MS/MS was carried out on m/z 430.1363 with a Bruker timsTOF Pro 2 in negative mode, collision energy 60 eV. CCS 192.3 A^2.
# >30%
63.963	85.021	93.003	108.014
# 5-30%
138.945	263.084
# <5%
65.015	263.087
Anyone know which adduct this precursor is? [M+HCOO]-
Predicted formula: C16H21F2N5O2S
SMILES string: CCS(=O)(=O)N1CCc2c(cccc2NCc2ncnn2CC(F)F)C1
